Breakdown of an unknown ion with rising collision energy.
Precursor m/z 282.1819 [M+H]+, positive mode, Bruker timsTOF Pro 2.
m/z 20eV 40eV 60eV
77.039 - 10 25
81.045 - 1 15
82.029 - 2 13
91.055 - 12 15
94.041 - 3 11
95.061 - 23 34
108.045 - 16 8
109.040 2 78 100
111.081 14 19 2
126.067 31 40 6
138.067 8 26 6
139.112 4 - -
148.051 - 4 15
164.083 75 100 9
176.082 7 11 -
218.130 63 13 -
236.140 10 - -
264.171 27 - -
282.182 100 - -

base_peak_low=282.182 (C14H24N3O3+); base_peak_high=109.040 (C5H5N2O+)
Q: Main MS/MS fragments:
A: 264.171 C14H22N3O2+, 236.140 C12H18N3O2+, 218.130 C12H16N3O+, 176.082 C9H10N3O+, 164.083 C8H10N3O+, 148.051 C7H6N3O+, 138.067 C6H8N3O+, 126.067 C5H8N3O+
Q: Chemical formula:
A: C14H23N3O3
Q: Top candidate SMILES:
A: CCOC1CC(O)(CNc2nccc(OC)n2)C1(C)C
